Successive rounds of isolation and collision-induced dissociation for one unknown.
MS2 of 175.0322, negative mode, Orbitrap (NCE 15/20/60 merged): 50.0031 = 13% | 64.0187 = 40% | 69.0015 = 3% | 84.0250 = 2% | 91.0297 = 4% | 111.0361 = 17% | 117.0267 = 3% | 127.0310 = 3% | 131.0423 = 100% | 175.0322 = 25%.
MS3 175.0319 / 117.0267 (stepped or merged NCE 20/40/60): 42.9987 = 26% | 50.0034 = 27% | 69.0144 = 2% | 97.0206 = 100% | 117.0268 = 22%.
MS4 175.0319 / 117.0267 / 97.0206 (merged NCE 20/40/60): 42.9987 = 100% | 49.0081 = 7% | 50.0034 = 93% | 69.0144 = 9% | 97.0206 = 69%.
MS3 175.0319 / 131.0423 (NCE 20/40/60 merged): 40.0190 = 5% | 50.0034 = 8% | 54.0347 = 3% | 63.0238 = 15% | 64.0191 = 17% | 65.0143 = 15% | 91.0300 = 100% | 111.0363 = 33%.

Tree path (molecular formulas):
C6H5F2N2O2-, minus C2H2O2 gives C4H3F2N2-, minus FH gives C4H2FN2-
C6H5F2N2O2-, minus CO2 gives C5H5F2N2-
{"adduct": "[M-H]-", "formula": "C6H6F2N2O2", "smiles": "Cn1ncc(C(=O)O)c1C(F)F", "name": "5-(difluoromethyl)-1-methyl-1H-pyrazole-4-carboxylic acid"}
